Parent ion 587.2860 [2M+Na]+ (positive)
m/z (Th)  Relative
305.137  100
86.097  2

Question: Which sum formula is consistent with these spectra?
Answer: C16H18N4O
Question: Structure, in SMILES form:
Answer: CCC(c1nc(-c2nccc3ccccc23)no1)N(C)C
Question: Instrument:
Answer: Bruker timsTOF Pro 2
Question: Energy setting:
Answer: 20 eV
Question: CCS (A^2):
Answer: 238.8
